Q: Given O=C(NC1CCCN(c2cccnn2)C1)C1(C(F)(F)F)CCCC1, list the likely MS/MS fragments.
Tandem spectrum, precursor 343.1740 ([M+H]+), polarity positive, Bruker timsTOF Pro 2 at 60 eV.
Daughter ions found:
Mid-size peaks: 81.045 96.056
Big peaks: 97.045 108.056 [C5H6N3+] 117.051 [C6H7F2+] 120.056 [C6H6N3+] 134.072 [C7H8N3+] 162.103 [C9H12N3+]
